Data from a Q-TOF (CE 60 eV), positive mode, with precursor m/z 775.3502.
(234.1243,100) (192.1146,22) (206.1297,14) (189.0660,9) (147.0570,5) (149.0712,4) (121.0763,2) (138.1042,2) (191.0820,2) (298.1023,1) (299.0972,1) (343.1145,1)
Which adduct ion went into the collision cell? [2M+H]+
Molecular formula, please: C19H22FN5O3
Precursor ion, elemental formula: C38H45F2N10O6+
Degrees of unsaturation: 11
Key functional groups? amide, lactam, benzene ring, pyrazole, aryl fluoride
What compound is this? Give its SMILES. CCN1C(=O)CCC(C(=O)Nc2ccc(F)c(C(N)=O)c2)C1c1cnn(C)c1
